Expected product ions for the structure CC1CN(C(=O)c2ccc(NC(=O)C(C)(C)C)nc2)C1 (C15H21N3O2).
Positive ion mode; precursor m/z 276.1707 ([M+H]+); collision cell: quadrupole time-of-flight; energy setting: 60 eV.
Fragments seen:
93.0449 999 C5H5N2+
121.0402 842 C6H5N2O+
94.0520 711 C5H6N2+
150.0664 556 C7H8N3O+
123.0553 495 C6H7N2O+
78.0341 464 C5H4N+
105.0451 432 C6H5N2+
133.0404 360 C7H5N2O+
122.0717 303 C6H8N3+
106.0286 232 C6H4NO+
66.0345 230 C4H4N+
103.0293 188 C6H3N2+
132.0559 131 C7H6N3+
131.0242 84 C7H3N2O+
104.0374 65 C6H4N2+
80.0496 61 C5H6N+
160.0515 59 C8H6N3O+
90.0340 51 C6H4N+
120.0559 50 C6H6N3+
98.0594 48 C5H8NO+
